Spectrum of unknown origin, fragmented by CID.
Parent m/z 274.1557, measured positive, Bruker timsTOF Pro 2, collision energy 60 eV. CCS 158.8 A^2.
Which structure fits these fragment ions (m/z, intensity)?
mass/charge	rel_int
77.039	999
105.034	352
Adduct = [M+H]+
Formula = C15H19N3O2
Smiles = O=C(c1ccccc1)N1CCCC(N2CCNC2=O)C1
